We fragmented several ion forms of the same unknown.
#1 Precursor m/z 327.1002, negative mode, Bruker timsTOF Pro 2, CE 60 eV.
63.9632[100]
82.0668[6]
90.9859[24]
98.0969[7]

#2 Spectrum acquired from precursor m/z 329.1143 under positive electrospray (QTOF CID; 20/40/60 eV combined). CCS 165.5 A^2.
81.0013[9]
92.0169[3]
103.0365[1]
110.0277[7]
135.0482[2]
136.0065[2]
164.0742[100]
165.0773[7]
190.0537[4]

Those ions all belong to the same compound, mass 328.1075 from 327.1002 as [M-H]-, 328.1070 from 329.1143 as [M+H]+.
Molecular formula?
C12H19F3N2O3S
Annotate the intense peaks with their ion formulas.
from the [M-H]- precursor, 98.0969 C6H12N-, 90.9859 C2H3O2S-, 82.0668 C5H8N-, 63.9632 O2S-
Elucidated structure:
CC1CCS(=O)(=O)CCN1C(=O)NCC1(C(F)(F)F)CC1
Name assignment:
5-methyl-1,1-dioxo-N-{[1-(trifluoromethyl)cyclopropyl]methyl}-1lambda6,4-thiazepane-4-carboxamide
